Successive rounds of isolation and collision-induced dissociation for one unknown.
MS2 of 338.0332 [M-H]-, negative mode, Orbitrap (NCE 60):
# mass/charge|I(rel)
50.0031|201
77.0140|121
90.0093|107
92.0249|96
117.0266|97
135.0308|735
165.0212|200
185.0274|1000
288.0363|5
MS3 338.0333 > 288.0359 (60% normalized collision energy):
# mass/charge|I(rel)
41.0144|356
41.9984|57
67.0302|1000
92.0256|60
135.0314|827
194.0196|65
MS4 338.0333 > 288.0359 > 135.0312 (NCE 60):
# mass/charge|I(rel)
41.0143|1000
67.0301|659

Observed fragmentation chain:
C13H7F3N5OS- -(CF2)-> C12H7FN5OS-
What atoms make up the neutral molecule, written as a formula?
C13H8F3N5OS
Please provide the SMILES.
O=C(Nc1nc(-c2ccc(F)cc2)ns1)c1ccn(C(F)F)n1
